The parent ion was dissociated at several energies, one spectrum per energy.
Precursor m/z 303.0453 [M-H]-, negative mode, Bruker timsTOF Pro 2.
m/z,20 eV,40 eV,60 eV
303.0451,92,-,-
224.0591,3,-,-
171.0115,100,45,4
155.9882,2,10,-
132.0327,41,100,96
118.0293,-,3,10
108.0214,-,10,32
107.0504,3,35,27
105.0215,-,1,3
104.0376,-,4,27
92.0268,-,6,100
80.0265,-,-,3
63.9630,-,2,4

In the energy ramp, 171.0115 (C7H7O3S-) starts as the base peak and 92.0268 (C6H4O-) ends as it.
- Main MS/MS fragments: 171.0115 C7H7O3S-, 155.9882 C6H4O3S-, 132.0327 C7H4N2O-, 107.0504 C7H7O-, 104.0376 C6H4N2-, 92.0268 C6H4O-
- What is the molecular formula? C14H12N2O4S
- Any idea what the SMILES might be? COc1ccc(S(=O)(=O)Nc2noc3ccccc23)cc1
